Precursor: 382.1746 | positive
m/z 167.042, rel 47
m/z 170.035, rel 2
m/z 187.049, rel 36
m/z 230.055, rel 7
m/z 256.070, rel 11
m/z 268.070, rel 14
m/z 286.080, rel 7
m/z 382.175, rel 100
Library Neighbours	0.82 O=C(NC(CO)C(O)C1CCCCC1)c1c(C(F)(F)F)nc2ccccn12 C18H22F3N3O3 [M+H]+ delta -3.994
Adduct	[M+H]+
Candidate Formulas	C15H32N3O2PS2 (-0.1 ppm), C15H28ClN3O6 (+1.7 ppm), C19H22F3N3O2 (+2.4 ppm), C19H28NO5P (-8.4 ppm), C11H23F4N5O5 (+9.9 ppm); 80 CHNOPSFCl formulas within 10 ppm
Formula	C19H22F3N3O2
Precursor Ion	C19H23F3N3O2+
Fragments	268.070 C12H9F3N3O+; 187.049 C8H6F3N2+; 167.042 C8H5F2N2+
Rdbe	9
Groups	amide; pyridine; imidazole; trifluoromethyl
Smiles	O=C(NC1CCOC2(CCCCC2)C1)c1c(C(F)(F)F)nc2ccccn12
Name	N-{1-oxaspiro[5.5]undecan-4-yl}-2-(trifluoromethyl)imidazo[1,2-a]pyridine-3-carboxamide
Instrument	Bruker timsTOF Pro 2
Collision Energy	20/40/60 eV combined
Ccs	191.7
